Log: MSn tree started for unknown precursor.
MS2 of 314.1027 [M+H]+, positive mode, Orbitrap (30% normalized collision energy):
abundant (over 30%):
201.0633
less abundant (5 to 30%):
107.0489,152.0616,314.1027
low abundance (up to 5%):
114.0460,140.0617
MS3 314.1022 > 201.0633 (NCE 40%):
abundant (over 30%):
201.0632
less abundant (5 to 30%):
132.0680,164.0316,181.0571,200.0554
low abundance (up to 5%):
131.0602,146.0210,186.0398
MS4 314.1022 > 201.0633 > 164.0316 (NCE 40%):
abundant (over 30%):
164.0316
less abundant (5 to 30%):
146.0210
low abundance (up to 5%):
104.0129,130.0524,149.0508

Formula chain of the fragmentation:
C13H12F4N5+ -(C4H4FN3)-> C9H8F3N2+ -(FH4N)-> C9H4F2N+
Formula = C13H11F4N5
Smiles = Fc1cncnc1NC1CN(c2cc(C(F)(F)F)ccn2)C1
